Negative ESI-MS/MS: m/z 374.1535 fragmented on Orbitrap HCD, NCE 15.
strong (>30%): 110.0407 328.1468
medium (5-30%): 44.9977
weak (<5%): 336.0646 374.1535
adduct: [M+HCOO]-
formula: C18H20FN3O2
smiles: COc1ccccc1N1CCC(NC(=O)Nc2cccc(F)c2)C1
